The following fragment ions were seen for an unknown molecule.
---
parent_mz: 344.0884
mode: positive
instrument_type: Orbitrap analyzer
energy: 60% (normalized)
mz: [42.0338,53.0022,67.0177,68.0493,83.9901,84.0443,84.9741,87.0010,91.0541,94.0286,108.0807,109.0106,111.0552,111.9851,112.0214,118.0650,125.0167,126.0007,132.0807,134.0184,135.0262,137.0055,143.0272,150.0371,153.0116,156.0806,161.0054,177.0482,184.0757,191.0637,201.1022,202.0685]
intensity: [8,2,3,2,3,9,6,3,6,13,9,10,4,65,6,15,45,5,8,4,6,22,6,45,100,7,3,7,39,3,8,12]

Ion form [M+H]+; neutral M computed as 344.0884 - 1.0073 = 343.0811.
5 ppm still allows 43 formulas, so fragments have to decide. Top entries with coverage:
C17H17N3OS2 -0.5 ppm, 100%
C14H15F2N3O3S +2.6 ppm, 100%
C14H18FN3O2S2 -3.9 ppm, 100%
Equal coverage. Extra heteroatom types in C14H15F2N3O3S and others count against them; C17H17N3OS2 stands (-0.5 ppm, RDBE 11).
Annotated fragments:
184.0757 C12H10NO+, loss of C5H8N2S2
153.0116 C6H5N2OS+, loss of C11H13NS
150.0371 C8H8NS+, loss of C9H10N2OS
125.0167 C5H5N2S+, loss of C12H13NOS
118.0650 C8H8N+, loss of C9H10N2OS2
Likely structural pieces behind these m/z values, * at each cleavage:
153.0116 *C(=O)C1=C(C)NC(=S)NC1*
125.0167 *C1=C(C)NC(=S)NC1*
Name: 6-methyl-N-(2-methylphenyl)-4-(2-thienyl)-2-thioxo-1,2,3,4-tetrahydro-5-pyrimidinecarboxamide; Formula: C17H17N3OS2; SMILES: c1ccc(NC(=O)C2=C(C)NC(=S)NC2c2cccs2)c(C)c1
